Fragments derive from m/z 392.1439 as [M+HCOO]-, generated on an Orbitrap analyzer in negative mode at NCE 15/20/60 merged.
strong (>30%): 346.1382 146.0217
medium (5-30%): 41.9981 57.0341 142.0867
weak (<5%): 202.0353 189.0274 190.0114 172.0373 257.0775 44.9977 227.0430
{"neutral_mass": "347.1457", "candidate_formulas": "C15H20F3N3O3 (+0.1 ppm), C11H19F2N9S (+1.4 ppm), C11H27FN3O4PS (+3.8 ppm); 31 CHNOPSFCl formulas within 5 ppm", "formula": "C15H20F3N3O3", "fragments": "346.1382 C15H19F3N3O3-, 142.0867 C7H12NO2-, 57.0341 C3H5O-, 41.9981 CNO-", "neutral_losses": "CH2O2 (formic acid from the adduct) to 346.1382", "diagnostic_ions": "41.9981 = cyanate", "rdbe": "6", "smiles": "CC1COCC(CO)(CNC(=O)c2ccnc(C(F)(F)F)c2)N1C"}
